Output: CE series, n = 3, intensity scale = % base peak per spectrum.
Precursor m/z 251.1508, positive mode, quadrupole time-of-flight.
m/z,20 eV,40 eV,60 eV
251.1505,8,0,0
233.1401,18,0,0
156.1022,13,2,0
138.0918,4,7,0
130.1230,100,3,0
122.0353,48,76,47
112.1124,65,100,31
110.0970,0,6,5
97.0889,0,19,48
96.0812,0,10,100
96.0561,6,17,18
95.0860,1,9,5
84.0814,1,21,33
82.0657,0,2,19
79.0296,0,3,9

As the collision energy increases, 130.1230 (C7H16NO+) gives way to 96.0812 (C6H10N+) as the dominant ion.
Question: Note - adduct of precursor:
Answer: [M+H]+
Question: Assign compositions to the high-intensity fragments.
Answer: 233.1401 C12H17N4O+, 156.1022 C8H14NO2+, 130.1230 C7H16NO+, 122.0353 C5H4N3O+, 112.1124 C7H14N+, 97.0889 C6H11N+, 96.0812 C6H10N+, 96.0561 C4H6N3+
Question: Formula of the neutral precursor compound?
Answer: C12H18N4O2
Question: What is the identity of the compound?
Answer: 2-(2-hydroxypropan-2-yl)-N-(pyridazin-3-yl)pyrrolidine-1-carboxamide
Question: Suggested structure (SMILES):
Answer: CC(C)(O)C1CCCN1C(=O)Nc1cccnn1
